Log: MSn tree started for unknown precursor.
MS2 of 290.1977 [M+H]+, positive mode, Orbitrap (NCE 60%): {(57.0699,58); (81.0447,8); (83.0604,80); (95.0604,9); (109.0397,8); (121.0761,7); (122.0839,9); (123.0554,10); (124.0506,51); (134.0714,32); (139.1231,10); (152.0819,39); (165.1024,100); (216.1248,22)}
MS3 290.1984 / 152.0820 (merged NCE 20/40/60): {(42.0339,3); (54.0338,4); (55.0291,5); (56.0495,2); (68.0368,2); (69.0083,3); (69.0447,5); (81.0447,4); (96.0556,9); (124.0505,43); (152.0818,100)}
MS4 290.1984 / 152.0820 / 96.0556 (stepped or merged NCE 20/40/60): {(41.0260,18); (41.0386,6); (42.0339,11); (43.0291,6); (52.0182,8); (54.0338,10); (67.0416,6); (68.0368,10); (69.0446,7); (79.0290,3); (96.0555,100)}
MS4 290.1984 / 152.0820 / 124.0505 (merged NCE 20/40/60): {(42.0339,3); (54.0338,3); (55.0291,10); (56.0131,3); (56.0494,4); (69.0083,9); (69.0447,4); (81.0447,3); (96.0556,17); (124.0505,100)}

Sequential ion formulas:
C15H24N5O+, minus C8H14N2 gives C7H10N3O+, minus C3H4O gives C4H6N3+
C15H24N5O+, minus C8H14N2 gives C7H10N3O+, minus C2H4 gives C5H6N3O+
{"formula": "C15H23N5O", "smiles": "CCc1[nH]nc(NC(=O)c2cc(C(C)(C)C)nn2C)c1C"}
